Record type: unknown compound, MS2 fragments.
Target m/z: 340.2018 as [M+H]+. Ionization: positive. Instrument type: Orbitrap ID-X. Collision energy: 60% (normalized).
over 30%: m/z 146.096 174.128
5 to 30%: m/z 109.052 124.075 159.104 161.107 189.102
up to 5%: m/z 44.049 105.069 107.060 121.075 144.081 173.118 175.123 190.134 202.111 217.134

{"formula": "C20H25N3O2", "smiles": "COc1ccccc1NC(=O)NCCc1ccc2c(c1)CCCN2C"}
